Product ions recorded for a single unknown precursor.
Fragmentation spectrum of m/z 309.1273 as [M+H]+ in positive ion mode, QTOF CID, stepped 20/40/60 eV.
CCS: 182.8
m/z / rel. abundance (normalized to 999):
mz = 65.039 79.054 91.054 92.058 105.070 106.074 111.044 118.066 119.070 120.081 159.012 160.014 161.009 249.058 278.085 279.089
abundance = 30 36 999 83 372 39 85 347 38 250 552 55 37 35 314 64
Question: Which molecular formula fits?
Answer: C15H20N2O3S
Question: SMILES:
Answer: N(Cc1ccc(CNC)cc1)S(=O)(=O)c1cc(C)oc1C
Question: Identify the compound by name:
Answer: 2,5-dimethyl-N-({4-[(methylamino)methyl]phenyl}methyl)furan-3-sulfonamide
